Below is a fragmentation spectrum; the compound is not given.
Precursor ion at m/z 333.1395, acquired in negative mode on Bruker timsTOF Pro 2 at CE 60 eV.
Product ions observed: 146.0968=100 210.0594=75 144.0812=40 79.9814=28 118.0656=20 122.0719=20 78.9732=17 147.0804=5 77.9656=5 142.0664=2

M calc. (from [M-H]-): 333.1395 + 1.0073 = 334.1468 Da
Accurate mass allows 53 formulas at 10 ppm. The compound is C16H22N4O2S (+1.3 ppm, 8 rings plus double bonds).
Peak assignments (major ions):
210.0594 C10H12NO2S-, loss of C6H9N3
122.0719 C6H8N3-, loss of C10H13NO2S
79.9814 H2NO2S-, loss of C16H19N3
78.9732 HNO2S-, loss of C16H20N3
77.9656 NO2S-, loss of C16H21N3
Record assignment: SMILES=Cc1nc(C(C)(C)NS(=O)(=O)c2ccc3c(c2)CCCC3)n[nH]1; formula=C16H22N4O2S
